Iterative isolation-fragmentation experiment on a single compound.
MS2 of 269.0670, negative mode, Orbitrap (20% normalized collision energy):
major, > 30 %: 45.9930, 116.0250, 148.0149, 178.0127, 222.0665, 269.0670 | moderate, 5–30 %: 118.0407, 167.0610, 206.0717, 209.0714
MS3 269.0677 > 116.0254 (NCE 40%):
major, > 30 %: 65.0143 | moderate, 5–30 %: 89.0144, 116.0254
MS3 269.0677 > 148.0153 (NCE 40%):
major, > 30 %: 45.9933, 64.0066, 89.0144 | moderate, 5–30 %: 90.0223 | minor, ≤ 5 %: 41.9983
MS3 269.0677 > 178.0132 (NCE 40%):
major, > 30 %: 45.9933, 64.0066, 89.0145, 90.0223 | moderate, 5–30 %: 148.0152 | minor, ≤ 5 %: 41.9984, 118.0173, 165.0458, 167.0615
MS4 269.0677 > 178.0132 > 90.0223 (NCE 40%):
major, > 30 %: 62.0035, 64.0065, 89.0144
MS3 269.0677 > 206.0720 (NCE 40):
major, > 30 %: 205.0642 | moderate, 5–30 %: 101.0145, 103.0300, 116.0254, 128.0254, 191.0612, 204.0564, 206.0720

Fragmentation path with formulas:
C13H9N4O3- -(C7H7NO3)-> C6H2N3-
C13H9N4O3- -(C7H7NO)-> C6H2N3O2-
C13H9N4O3- -(C7H7)-> C6H2N4O3- -(CN2O3)-> C5H2N2-
C13H9N4O3- -(HNO3)-> C13H8N3-
Adduct: [M-H]-
Formula: C13H10N4O3
Class: Benzoxadiazoles
Smiles: O=[N+]([O-])c1ccc(NCc2ccccc2)c2nonc12
